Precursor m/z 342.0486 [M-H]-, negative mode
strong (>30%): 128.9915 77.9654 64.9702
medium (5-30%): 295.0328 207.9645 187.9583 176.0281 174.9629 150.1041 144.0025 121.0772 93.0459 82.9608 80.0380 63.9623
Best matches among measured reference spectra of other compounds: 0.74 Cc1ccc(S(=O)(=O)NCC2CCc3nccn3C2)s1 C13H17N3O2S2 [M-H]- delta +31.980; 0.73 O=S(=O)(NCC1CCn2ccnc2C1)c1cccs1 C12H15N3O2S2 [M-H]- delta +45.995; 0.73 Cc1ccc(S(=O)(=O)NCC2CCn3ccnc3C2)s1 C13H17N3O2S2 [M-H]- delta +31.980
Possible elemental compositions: C14H15ClFN3O2S (+0.4 ppm), C8H15Cl2N7O4 (-1.1 ppm), C9H16Cl2FN7S (+2.9 ppm), C12H20ClFNO3PS (-4.5 ppm); 57 CHNOPSFCl formulas within 5 ppm
Formula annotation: C14H15ClFN3O2S
Precursor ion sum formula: C14H14ClFN3O2S-
Major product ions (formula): 128.9915 C6H3ClF-; 80.0380 C4H4N2-; 77.9654 NO2S-; 64.9702 HO2S-; 63.9623 O2S-
What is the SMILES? O=S(=O)(c1cc(Cl)ccc1F)N1CCCC(c2ncc[nH]2)C1
Instrument: Orbitrap ID-X
Which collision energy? NCE 60
